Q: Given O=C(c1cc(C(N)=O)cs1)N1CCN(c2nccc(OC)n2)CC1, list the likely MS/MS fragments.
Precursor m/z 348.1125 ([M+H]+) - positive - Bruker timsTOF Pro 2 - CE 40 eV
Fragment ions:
110.9906 6 = C5H3OS+ / 120.0092 3 / 135.9861 6 = C6H2NOS+ /
152.0827 4 = C7H10N3O+ / 153.9965 100 = C6H4NO2S+ / 155.9924 5 /
197.0380 4 = C8H9N2O2S+ / 331.0863 4 = C15H15N4O3S+
Ion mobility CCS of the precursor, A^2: 173.5
